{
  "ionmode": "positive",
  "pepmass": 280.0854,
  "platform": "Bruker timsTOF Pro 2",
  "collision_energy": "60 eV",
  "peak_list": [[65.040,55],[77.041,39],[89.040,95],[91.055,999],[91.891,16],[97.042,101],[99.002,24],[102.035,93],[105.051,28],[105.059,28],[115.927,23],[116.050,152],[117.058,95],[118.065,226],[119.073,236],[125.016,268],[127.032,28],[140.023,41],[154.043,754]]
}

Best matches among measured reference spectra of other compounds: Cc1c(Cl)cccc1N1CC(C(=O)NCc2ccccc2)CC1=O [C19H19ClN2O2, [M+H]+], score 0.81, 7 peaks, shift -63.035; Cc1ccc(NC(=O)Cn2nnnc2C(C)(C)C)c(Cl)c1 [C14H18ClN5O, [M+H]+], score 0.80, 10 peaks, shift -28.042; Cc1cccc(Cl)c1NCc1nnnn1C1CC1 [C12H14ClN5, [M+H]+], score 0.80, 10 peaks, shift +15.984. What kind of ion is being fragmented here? [M+H-H2O]+. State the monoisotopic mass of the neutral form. 297.0880. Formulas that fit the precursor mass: C13H16ClN3O3 (+2.3 ppm), C12H16N3O4P (+2.8 ppm), C11H12FN5O4 (+4.6 ppm); 37 CHNOPSFCl formulas within 10 ppm. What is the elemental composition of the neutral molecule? C13H16ClN3O3. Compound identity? [4-chloro-3-({[3-(2-methoxyethyl)-1,2,4-oxadiazol-5-yl]methyl}amino)phenyl]methanol. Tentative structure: COCCc1noc(CNc2cc(CO)ccc2Cl)n1.
